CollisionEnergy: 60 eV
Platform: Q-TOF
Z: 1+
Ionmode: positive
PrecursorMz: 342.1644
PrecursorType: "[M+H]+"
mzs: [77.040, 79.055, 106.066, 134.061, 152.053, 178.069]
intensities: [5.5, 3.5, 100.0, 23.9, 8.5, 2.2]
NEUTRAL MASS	341.1562
PRECURSOR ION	C19H24N3OS+
FRAGMENTS	152.053 C8H10NS+, 134.061 C8H8NO+, 106.066 C7H8N+, 79.055 C6H7+, 77.040 C6H5+
DIAGNOSTIC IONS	77.040 = phenyl
FORMULA	C19H23N3OS
RDBE	10
GROUPS	amide; tertiary amine; benzene ring; piperidine; thiazole
SMILES	NC(=O)c1ccc(CN2CCCC(c3nc4c(s3)CCC4)C2)cc1
